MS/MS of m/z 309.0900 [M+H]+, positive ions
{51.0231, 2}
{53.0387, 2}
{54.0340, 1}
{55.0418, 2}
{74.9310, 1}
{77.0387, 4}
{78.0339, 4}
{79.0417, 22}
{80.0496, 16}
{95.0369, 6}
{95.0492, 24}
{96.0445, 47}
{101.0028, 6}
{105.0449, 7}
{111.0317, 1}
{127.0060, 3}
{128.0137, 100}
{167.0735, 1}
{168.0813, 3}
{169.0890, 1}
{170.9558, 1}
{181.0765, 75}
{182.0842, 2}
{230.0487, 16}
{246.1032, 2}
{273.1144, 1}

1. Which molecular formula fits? C17H13ClN4
2. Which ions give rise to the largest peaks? 230.0487 C12H9ClN3+, 181.0765 C12H9N2+, 128.0137 C5H5ClN2+, 105.0449 C6H5N2+, 80.0496 C5H6N+, 79.0417 C5H5N+, 78.0339 C5H4N+, 77.0387 C6H5+
3. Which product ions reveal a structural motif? 77.0387 = phenyl
4. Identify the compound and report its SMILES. Clc1ccc(NN=C(c2ccccc2)c2ccccn2)nc1
5. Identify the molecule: JIB 04
6. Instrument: Orbitrap ID-X
7. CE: NCE 45%
